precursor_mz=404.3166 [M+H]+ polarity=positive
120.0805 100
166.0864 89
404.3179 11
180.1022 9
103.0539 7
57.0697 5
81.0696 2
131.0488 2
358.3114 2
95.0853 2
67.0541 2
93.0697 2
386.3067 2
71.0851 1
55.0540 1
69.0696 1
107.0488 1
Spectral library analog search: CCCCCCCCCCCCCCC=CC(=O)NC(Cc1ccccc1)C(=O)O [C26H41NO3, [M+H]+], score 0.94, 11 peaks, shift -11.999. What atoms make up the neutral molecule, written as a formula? C25H41NO3. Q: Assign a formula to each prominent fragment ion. 180.1022 C10H14NO2+; 166.0864 C9H12NO2+; 120.0805 C8H10N+. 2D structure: CC(C)CCCCCCCCCCCCC(=O)NC(Cc1ccccc1)C(=O)O. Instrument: Orbitrap ID-X. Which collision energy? merged NCE 15/20/60.
